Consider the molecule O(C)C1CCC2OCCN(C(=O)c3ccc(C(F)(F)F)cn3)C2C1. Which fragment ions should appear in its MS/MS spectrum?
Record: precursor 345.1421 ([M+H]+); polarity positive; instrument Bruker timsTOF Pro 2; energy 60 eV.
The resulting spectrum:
m/z 77.039=4, 79.055=3, 110.096=2, 126.015=9, 146.022=100, 173.033=42, 174.016=3
